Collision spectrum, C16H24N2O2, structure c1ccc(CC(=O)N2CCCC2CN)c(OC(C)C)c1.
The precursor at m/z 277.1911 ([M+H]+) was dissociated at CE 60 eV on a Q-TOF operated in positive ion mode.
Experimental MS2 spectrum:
STRONG [over 30%] at m/z 107.050, 79.056, 77.040, 84.082.
MEDIUM [5 to 30%] at m/z 135.045.
CCS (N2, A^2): 167.0
